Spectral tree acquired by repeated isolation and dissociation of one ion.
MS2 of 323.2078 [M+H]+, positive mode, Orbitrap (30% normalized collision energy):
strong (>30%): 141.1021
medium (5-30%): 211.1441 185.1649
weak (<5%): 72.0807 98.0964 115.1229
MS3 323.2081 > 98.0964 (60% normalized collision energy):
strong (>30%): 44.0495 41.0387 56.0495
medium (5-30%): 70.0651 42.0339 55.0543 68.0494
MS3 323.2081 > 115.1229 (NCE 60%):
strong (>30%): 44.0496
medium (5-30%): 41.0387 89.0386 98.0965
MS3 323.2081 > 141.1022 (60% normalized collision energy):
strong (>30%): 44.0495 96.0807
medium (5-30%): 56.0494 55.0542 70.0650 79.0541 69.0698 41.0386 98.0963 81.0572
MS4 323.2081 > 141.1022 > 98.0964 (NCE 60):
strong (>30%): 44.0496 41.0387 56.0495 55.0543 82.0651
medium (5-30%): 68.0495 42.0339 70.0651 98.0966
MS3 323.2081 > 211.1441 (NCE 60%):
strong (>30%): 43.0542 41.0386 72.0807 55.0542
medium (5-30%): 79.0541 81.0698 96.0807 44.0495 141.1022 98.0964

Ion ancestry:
C16H27N4O3+ -(C10H15N3O3)-> C6H12N+
C16H27N4O3+ -(C10H12N2O3)-> C6H15N2+
C16H27N4O3+ -(C9H14N2O2)-> C7H13N2O+ -(CHNO)-> C6H12N+
C16H27N4O3+ -(C5H8N2O)-> C11H19N2O2+
Q: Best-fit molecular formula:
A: C16H26N4O3
Q: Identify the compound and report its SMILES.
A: Cc1noc(C)c1NC(=O)N1CCCC(CNC(=O)C(C)C)C1
